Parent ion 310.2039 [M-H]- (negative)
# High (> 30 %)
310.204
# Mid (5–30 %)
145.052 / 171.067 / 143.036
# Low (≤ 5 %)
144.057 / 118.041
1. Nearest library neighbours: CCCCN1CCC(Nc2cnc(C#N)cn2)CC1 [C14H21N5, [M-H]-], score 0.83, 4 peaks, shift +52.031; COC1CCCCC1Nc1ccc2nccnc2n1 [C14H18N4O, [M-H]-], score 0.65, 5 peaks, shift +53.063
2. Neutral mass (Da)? 311.2110
3. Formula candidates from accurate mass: C18H25N5 (+0.6 ppm), C14H30FNO5 (+1.2 ppm), C10H29N7O2S (+2.7 ppm), C15H26FN5O (-3.1 ppm), C17H29NO4 (+4.9 ppm)
4. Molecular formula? C18H25N5
5. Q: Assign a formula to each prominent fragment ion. 171.067 C9H7N4-; 145.052 C7H5N4-; 144.057 C8H6N3-; 143.036 C7H3N4-
6. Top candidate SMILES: c1cc2c(NC3CCN(CC4CCCC4)CC3)ncnc2cn1
7. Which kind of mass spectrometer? Orbitrap ID-X
8. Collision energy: merged NCE 20/60
